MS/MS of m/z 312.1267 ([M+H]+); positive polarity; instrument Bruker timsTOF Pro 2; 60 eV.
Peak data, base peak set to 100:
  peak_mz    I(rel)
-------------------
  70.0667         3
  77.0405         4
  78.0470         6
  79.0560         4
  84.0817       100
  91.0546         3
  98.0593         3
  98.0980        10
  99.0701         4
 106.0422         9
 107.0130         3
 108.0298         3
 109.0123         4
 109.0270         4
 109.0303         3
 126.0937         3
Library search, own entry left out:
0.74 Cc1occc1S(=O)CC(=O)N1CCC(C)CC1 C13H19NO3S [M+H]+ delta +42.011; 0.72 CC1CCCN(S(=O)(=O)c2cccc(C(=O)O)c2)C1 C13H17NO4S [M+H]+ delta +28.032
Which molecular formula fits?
C15H21NO4S
Annotate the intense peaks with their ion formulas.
106.0422 C7H6O+; 99.0701 C5H9NO+; 98.0980 C6H12N+; 84.0817 C5H10N+; 78.0470 C6H6+
Substructure-indicative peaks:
84.0817 = tetrahydropyridinium (piperidine type)
Write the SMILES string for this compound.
CC1CCCCN1C(=O)COc1ccc(S(C)(=O)=O)cc1
